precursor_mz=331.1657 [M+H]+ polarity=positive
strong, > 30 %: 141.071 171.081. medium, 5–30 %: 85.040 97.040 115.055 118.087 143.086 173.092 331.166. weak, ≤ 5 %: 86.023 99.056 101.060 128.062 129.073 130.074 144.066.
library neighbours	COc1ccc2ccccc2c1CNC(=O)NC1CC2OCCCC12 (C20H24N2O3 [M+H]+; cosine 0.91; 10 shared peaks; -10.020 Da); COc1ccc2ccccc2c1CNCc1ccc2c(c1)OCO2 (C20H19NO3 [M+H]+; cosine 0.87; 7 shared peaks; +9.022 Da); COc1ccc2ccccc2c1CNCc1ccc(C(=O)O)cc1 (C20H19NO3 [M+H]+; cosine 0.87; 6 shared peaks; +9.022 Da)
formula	C18H22N2O4
smiles	COc1ccc2ccccc2c1CNC(=O)NCC1OCCCO1
instrument	Bruker timsTOF Pro 2
collision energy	20/40/60 eV combined
ccs	172.2
